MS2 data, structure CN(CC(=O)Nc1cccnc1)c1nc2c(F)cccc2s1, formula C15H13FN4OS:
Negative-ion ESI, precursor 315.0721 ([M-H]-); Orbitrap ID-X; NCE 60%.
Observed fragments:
57.975   35; 93.045   8 <C5H5N2->; 151.997   100 <C7H3FNS->; 166.000   10 <C7H3FN2S->; 181.023   15 <C8H6FN2S->
